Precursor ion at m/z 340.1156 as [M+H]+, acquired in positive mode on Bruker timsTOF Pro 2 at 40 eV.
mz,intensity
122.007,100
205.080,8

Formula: C15H21N3O2S2
Rdbe: 7
Groups: sulfone; tertiary amine; nitrile; piperidine; thiophene
Name: 5-{[4-(1,1-dioxo-1lambda6-thiomorpholin-4-yl)piperidin-1-yl]methyl}thiophene-3-carbonitrile
Smiles: N#Cc1csc(CN2CCC(N3CCS(=O)(=O)CC3)CC2)c1
